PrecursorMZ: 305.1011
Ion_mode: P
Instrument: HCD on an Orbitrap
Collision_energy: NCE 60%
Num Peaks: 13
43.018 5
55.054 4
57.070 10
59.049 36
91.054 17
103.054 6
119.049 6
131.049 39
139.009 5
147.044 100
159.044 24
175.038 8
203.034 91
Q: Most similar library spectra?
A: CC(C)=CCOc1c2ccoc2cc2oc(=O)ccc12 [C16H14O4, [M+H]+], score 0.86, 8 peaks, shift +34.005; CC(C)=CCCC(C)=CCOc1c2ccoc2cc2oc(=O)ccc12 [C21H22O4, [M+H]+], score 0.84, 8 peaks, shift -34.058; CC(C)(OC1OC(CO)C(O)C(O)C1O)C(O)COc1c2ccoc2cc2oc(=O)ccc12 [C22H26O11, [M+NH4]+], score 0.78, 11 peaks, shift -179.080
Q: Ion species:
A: [M+H]+
Q: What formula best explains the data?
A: C16H16O6
Q: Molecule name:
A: Oxypeucedanin
Q: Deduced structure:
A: CC(C)(O)C(O)COc1c2ccoc2cc2oc(=O)ccc12
Q: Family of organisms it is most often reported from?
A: Apiaceae
